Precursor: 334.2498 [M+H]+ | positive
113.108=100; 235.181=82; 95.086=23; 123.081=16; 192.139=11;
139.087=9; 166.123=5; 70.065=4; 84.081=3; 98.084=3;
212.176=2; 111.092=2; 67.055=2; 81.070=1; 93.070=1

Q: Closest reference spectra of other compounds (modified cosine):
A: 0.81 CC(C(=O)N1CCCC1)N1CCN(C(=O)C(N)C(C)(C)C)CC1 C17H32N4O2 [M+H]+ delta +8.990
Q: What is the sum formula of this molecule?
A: C19H31N3O2
Q: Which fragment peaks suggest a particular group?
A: 70.065 = pyrrolinium (proline/pyrrolidine immonium)
Q: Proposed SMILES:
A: CC(C(=O)N1CCCC1)N1CCN(C(=O)CC2=CCCCC2)CC1
Q: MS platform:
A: Bruker timsTOF Pro 2
Q: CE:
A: 40 eV
Q: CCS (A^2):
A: 188.5
